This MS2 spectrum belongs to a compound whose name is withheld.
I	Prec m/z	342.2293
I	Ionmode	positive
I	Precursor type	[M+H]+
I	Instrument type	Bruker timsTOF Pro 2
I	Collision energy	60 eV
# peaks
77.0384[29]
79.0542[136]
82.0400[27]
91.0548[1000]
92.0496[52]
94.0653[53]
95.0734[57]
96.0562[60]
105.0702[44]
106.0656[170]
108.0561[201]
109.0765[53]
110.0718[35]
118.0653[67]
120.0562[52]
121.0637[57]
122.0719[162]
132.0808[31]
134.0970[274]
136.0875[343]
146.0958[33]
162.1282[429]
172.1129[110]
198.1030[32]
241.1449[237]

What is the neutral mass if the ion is [M+H]+? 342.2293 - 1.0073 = 341.2220 Da.
Of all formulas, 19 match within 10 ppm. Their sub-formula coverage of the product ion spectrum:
C19H27N5O +1.4 ppm, 99%
C16H28FN5O2 -2.0 ppm, 89%
C17H32N3O2P -3.5 ppm, 89%
C16H31N5OS -8.5 ppm, 89%
Formula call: C19H27N5O | +1.4 ppm | RDBE 9
Assigned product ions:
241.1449 C14H17N4+, loss of C5H11NO
162.1282 C11H16N+, loss of C8H12N4O
136.0875 C7H10N3+, loss of C12H18N2O
134.0970 C9H12N+, loss of C10H16N4O
122.0719 C6H8N3+, loss of C13H20N2O
108.0561 C5H6N3+, loss of C14H22N2O
106.0656 C7H8N+, loss of C12H20N4O
91.0548 C7H7+, loss of C12H21N5O; benzyl/tropylium
79.0542 C6H7+, loss of C13H21N5O
Confirmed: CCN(CC)C(=O)C(c1ccccc1)N1CCC(c2nnc[nH]2)CC1 (C19H27N5O).
